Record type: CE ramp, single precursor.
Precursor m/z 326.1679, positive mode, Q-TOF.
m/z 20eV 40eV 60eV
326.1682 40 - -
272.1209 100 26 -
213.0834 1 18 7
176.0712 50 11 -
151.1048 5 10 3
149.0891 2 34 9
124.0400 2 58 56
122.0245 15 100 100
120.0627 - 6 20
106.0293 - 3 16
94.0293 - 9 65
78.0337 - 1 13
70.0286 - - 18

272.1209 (C12H16F2N3O2+) rules the low-energy spectrum, and 122.0245 (C6H4NO2+) rules the high-energy one.
Identify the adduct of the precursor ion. [M+H]+
Key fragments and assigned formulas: 272.1209 C12H16F2N3O2+; 176.0712 C10H10NO2+; 151.1048 C6H13F2N2+; 149.0891 C6H11F2N2+; 124.0400 C6H6NO2+; 122.0245 C6H4NO2+; 120.0627 C5H8F2N+; 94.0293 C5H4NO+
Deduce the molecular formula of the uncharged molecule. C16H21F2N3O2
Annotated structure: c1(C(=O)N2CCN(CC(F)F)CC2)ccc(OCC2CC2)nc1
